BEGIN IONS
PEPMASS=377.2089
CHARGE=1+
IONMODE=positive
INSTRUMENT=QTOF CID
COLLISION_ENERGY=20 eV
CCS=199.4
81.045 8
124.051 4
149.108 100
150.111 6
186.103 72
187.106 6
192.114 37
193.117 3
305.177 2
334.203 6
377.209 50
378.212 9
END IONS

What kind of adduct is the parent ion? [M+H]+
Determine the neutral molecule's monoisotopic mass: 376.2012
Report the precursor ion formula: C21H25N6O+
Calculated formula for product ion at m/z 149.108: C9H13N2+
State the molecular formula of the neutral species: C21H24N6O
Structure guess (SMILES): O=C(NCc1ccn(C2CCCC2)n1)N1Cc2cnn(-c3ccccc3)c2C1
